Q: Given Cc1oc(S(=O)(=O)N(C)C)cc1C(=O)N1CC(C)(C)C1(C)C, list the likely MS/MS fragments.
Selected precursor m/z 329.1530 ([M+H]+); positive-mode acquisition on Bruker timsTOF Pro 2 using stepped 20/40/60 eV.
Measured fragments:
**> 30 %** 216.0331 [C8H10NO4S+]
**5–30 %** 124.0765 [C7H10NO+] 82.0655 [C5H8N+] 96.0815 [C6H10N+] 245.0590 [C9H13N2O4S+] 329.1527 [C15H25N2O4S+] 218.0300
**≤ 5 %** 109.0292 [C6H5O2+] 152.0714 109.0530 [C6H7NO+]
